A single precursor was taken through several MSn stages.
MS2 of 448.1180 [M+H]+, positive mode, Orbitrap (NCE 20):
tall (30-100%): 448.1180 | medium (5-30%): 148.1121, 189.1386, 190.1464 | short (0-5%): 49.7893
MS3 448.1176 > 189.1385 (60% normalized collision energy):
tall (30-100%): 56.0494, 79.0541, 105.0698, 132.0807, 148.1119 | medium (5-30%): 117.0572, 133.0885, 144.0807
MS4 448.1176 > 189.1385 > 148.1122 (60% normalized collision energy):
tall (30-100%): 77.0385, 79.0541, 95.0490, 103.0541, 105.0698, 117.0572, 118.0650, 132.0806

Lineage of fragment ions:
C21H26N3O2S3+ -(C9H9NO2S3)-> C12H17N2+ -(C2H3N)-> C10H14N+
Formula: C21H25N3O2S3
Name: 1-(2,3-DIMETHYLPHENYL)-4-{[2-METHYL-5-(2-METHYL-1,3-THIAZOL-4-YL)THIOPHEN-3-YL]SULFONYL}PIPERAZINE
Smiles: Cc1nc(-c2cc(S(=O)(=O)N3CCN(c4cccc(C)c4C)CC3)c(C)s2)cs1
